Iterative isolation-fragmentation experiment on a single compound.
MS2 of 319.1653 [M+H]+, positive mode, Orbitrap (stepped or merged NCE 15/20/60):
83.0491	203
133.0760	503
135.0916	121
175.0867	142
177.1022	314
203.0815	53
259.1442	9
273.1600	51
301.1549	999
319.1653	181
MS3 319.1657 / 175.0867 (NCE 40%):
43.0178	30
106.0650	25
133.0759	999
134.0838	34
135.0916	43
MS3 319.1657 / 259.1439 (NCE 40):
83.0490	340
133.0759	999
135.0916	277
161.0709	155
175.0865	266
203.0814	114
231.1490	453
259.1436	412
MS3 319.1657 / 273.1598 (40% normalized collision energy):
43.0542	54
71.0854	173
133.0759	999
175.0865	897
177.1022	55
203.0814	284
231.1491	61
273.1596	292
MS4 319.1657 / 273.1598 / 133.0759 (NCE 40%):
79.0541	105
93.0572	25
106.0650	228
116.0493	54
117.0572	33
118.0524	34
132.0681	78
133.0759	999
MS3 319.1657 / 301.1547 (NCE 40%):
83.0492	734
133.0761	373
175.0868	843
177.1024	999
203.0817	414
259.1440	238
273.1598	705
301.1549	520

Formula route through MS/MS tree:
C17H23N2O4+, minus C7H12O3 gives C10H11N2O+
C17H23N2O4+, minus C2H4O2 gives C15H19N2O2+
C17H23N2O4+, minus CH2O2 gives C16H21N2O2+, minus C8H12O2 gives C8H9N2+
C17H23N2O4+, minus H2O gives C17H21N2O3+
Formula	C17H22N2O4
Class	Organoheterocyclic compounds / Indoles and derivatives
Smiles	CC(=O)N1CCc2cc(NC(=O)CC(C)(C)CC(=O)O)ccc21
